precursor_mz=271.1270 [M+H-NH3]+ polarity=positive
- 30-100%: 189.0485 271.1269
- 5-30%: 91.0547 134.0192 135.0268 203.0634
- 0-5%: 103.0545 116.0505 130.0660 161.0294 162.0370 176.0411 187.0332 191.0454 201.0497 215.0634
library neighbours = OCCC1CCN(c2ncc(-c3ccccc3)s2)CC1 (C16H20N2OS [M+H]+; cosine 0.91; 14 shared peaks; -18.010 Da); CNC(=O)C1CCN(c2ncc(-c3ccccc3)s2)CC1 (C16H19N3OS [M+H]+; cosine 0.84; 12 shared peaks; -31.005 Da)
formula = C16H21N3S
groups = primary amine, benzene ring, piperidine, thiazole
smiles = NCCC1CCN(c2ncc(-c3ccccc3)s2)CC1
name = 2-[1-(5-phenyl-1,3-thiazol-2-yl)piperidin-4-yl]ethan-1-amine
instrument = Bruker timsTOF Pro 2
collision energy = 20/40/60 eV combined
ccs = 164.6
